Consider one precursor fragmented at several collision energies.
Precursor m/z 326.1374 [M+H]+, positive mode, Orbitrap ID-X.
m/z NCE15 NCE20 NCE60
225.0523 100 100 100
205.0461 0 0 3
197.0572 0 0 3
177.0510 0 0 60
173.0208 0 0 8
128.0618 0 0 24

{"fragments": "225.0523 C12H8F3O+; 177.0510 C11H7F2+; 128.0618 C10H8+", "formula": "C17H18F3NO2", "smiles": "FC(F)(F)c1cccc(-c2ccc(CNCC3CCCO3)o2)c1"}
